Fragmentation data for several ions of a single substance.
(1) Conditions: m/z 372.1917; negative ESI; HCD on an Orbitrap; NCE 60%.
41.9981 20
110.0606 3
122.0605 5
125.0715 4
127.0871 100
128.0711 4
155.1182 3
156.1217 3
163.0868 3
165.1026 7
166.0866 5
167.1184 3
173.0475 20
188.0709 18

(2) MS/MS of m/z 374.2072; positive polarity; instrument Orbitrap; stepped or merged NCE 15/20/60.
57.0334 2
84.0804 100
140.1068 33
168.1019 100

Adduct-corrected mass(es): 373.1990 from 372.1917 as [M-H]-; 373.1999 from 374.2072 as [M+H]+.
FORMULA	C20H27N3O4
FRAGMENTS	from the [M-H]- precursor, 188.0709 C11H10NO2-; 173.0475 C10H7NO2-; 165.1026 C9H13N2O-; 127.0871 C6H11N2O-; 41.9981 CNO-
SMILES	CCC(=O)N1CCCCC1C(=O)NC1CC(=O)N(c2cccc(OC)c2)C1
